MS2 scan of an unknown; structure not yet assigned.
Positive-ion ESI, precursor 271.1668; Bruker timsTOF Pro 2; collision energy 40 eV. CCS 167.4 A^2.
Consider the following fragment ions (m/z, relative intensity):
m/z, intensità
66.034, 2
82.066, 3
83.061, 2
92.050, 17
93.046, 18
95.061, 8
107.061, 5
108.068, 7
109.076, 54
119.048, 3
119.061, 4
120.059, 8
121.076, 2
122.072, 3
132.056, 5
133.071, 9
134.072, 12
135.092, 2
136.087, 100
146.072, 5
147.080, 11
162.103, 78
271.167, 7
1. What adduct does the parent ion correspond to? [M+H]+
2. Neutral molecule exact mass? 270.1593
3. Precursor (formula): C14H19N6+
4. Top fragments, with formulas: 162.103 C9H12N3+, 136.087 C7H10N3+, 93.046 C5H5N2+
5. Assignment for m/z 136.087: C7H10N3+
6. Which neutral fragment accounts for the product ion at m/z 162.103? C5H7N3
7. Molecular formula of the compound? C14H18N6
8. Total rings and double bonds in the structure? 9
9. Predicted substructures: aniline nitrogen, piperazine, pyrimidine
10. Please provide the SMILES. C1CN(c2cc(C)ncn2)CCN1c1nccnc1C
